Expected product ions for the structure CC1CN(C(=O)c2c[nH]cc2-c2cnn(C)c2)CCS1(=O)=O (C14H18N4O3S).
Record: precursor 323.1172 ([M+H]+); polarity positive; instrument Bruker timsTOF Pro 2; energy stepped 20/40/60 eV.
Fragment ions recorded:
105.0449	3	C6H5N2+
106.0313	3	C3H8NOS+
119.0609	7	C7H7N2+
133.0404	14	C7H5N2O+
146.0721	4	C8H8N3+
159.0435	15
174.0676	100	C9H8N3O+
323.1180	6	C14H19N4O3S+
CCS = 171.9
